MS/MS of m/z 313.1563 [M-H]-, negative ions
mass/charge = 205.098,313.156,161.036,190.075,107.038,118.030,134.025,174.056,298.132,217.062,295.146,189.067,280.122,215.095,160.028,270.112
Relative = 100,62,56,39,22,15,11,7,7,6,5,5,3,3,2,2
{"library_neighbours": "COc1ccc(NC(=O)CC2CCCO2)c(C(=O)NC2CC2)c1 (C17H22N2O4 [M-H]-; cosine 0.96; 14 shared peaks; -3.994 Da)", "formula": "C18H22N2O3", "fragments": "298.132 C17H18N2O3-, 217.062 C11H9N2O3-, 205.098 C11H13N2O2-, 190.075 C10H10N2O2-, 174.056 C10H8NO2-, 161.036 C8H5N2O2-, 118.030 C7H4NO-, 107.038 C6H5NO-", "smiles": "COc1ccc(NC(=O)CC2C=CCC2)c(C(=O)NC2CC2)c1", "instrument": "Bruker timsTOF Pro 2", "collision_energy": "20/40/60 eV combined", "ccs": "181.3"}
